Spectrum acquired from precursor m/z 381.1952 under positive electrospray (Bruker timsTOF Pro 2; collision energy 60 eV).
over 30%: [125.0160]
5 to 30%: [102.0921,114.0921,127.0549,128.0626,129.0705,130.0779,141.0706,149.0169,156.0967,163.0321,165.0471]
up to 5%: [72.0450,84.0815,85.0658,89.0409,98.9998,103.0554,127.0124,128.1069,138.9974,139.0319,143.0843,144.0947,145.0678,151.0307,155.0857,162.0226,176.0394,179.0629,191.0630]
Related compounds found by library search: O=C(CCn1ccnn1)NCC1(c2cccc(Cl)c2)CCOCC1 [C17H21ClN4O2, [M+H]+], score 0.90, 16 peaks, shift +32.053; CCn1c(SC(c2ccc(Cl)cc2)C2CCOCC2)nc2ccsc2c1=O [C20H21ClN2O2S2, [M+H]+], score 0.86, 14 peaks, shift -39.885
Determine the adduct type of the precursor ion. [M+H]+
Which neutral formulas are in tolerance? C20H29ClN2O3 (+3.3 ppm), C16H30F5O2P (-6.4 ppm), C21H32O2S2 (+9.3 ppm); 68 CHNOPSFCl formulas within 10 ppm
Deduce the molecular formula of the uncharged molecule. C20H29ClN2O3
Formula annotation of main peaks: 163.0321 C10H8Cl+; 128.0626 C10H8+; 125.0160 C7H6Cl+
What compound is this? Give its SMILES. CC(C)(C)C(=O)NCCC(=O)NCC1(c2ccc(Cl)cc2)CCOCC1
